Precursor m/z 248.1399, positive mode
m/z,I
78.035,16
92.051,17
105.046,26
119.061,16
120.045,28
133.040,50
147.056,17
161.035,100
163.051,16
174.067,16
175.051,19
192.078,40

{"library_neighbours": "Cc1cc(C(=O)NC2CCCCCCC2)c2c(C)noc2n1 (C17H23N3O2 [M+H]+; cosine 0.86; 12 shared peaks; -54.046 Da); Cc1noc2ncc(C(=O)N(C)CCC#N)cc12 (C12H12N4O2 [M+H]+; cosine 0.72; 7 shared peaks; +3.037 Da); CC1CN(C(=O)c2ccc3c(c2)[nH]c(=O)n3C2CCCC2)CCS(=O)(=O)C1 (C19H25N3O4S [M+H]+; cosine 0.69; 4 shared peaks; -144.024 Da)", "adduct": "[M+H]+", "neutral_mass": "247.1321", "formula": "C13H17N3O2", "neutral_losses": "C4H8 (butene) to 192.078", "smiles": "Cc1cc(C(=O)NCC(C)C)c2c(C)noc2n1", "instrument": "Bruker timsTOF Pro 2", "collision_energy": "40 eV", "ccs": "160.8"}
